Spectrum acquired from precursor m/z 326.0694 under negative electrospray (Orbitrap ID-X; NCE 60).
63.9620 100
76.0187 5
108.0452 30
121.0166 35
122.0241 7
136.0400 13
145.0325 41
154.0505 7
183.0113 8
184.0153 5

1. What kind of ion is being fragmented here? [M-H]-
2. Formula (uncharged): C14H17NO6S
3. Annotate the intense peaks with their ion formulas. 145.0325 C6H9O2S-, 121.0166 C6H3NO2-, 63.9620 O2S-
4. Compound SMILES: COc1cc(C(=O)O)cc(NS(=O)(=O)C2=CCCCC2)c1O
